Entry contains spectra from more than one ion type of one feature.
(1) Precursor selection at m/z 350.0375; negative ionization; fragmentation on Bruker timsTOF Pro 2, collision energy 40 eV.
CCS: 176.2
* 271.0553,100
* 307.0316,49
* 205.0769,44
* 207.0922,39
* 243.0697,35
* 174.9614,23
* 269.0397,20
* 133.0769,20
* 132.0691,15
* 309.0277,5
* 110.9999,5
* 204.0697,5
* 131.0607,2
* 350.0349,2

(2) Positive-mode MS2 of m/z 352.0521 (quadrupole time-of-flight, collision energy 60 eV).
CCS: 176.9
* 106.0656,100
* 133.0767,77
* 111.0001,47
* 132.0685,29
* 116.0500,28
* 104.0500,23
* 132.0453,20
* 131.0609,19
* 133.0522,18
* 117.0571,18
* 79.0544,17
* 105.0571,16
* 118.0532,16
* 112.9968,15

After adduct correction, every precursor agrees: 351.0448 from 350.0375 as [M-H]-; 351.0448 from 352.0521 as [M+H]+.
Q: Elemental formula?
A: C15H14ClN3O3S
Q: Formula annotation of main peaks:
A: from the [M+H]+ precursor, 133.0767 C8H9N2+; 132.0685 C8H8N2+; 116.0500 C8H6N+; 111.0001 C6H4Cl+; 106.0656 C7H8N+
Q: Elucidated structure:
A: NC(=O)N1CCc2ccc(NS(=O)(=O)c3ccccc3Cl)cc21
Q: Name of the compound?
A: 6-(2-chlorobenzenesulfonamido)-2,3-dihydro-1H-indole-1-carboxamide
